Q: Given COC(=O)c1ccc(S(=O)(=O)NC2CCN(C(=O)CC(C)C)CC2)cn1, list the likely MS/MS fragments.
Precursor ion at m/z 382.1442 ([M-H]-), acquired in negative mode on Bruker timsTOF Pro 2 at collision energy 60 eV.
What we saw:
91.0306=0.196
91.0427=0.080 C6H5N-
92.0380=0.842
93.0217=0.177 C5H3NO-
100.0767=0.261 C5H10NO-
117.0458=0.095
118.0537=0.864
135.0326=0.363 C7H5NO2-
136.0336=0.722
150.0561=0.392
151.0515=1.000
152.0359=0.140
175.1113=0.650
177.0670=0.826
203.0833=0.053
234.1248=0.269
